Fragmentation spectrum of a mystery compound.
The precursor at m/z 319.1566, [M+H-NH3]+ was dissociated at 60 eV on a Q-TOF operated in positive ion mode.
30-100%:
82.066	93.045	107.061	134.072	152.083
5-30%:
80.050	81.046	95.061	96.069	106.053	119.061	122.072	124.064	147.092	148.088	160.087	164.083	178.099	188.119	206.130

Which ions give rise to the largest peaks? 134.072 C7H8N3+; 93.045 C5H5N2+; 80.050 C5H6N+
m/z 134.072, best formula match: C7H8N3+
Precursor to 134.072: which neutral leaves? C12H11NO
Q: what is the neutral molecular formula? C19H21N5O
IHD? 12
SMILES: Cn1cc(CNc2ccc(CNC(N)=O)cc2)c(-c2ccccc2)n1
